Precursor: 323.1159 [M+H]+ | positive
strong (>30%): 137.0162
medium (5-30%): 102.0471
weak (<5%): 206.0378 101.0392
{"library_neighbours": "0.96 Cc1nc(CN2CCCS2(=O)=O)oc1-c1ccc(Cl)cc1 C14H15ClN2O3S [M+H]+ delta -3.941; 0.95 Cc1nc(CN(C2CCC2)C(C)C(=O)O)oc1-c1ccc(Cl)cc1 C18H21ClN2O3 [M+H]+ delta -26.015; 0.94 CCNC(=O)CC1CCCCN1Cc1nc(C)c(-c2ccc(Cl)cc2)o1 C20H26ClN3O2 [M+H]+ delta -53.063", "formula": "C16H19ClN2O3", "name": "2-({[5-(4-chlorophenyl)-4-methyl-1,3-oxazol-2-yl]methyl}(propan-2-yl)amino)acetic acid", "smiles": "Cc1nc(CN(CC(=O)O)C(C)C)oc1-c1ccc(Cl)cc1", "instrument": "Bruker timsTOF Pro 2", "collision_energy": "40 eV", "ccs": "178.0"}
